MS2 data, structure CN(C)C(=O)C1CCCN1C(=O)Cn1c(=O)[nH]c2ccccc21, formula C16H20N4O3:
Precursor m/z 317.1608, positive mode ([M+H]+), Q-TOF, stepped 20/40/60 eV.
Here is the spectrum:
mz_values = [147.056, 119.061, 175.051, 70.066, 143.118, 244.109, 272.103, 317.161, 92.050];
intensity_values = [100, 57, 24, 23, 21, 19, 10, 7, 4];
annotation = ["C8H7N2O+", "C7H7N2+", "C9H7N2O2+", "C4H8N+", "C7H15N2O+", "C13H14N3O2+", "C14H14N3O3+", "C16H21N4O3+", "C6H6N+"]
